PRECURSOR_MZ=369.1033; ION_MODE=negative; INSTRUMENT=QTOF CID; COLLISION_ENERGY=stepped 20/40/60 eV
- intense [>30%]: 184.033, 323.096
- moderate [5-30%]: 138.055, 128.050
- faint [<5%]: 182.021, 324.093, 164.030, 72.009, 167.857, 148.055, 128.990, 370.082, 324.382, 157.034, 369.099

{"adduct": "[M+HCOO]-", "neutral_mass": "324.1041", "candidate_formulas": "C16H18ClFN2O2 (+3.1 ppm), C13H16N4O6 (-5.8 ppm), C12H22FN2O3PS (-6.7 ppm); 63 CHNOPSFCl formulas within 10 ppm", "formula": "C16H18ClFN2O2", "precursor_ion": "C17H19ClFN2O4-", "fragments": "323.096 C16H17ClFN2O2-, 184.033 C9H8ClFN-, 138.055 C7H8NO2-, 128.050 C9H6N-", "neutral_losses": "CH2O2 (formic acid from the adduct) to 323.096", "smiles": "O=C(NC1C=CC(CO)C1)NC1CC1c1ccc(Cl)c(F)c1"}
